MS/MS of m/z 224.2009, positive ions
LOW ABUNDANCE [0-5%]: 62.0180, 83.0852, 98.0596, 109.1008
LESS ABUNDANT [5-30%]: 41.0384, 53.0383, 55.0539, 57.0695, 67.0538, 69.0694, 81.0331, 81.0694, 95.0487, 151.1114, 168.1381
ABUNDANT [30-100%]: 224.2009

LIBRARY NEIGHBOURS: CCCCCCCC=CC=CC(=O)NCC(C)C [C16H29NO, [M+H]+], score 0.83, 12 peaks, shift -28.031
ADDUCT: [M+H]+
FORMULA: C14H25NO
DIAGNOSTIC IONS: 57.0695 = butyl cation
CLASS: Lipids and lipid-like molecules > Fatty Acyls
GROUPS: amide
SMILES: CCCCCC=CC=CC(=O)NCC(C)C
NAME: Pellitorine
REPORTED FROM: Piper longum, Zanthoxylum gilletii, Piper nigrum, Piper glaberrimum and others
INSTRUMENT: Orbitrap ID-X
COLLISION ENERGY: merged NCE 20/30/60
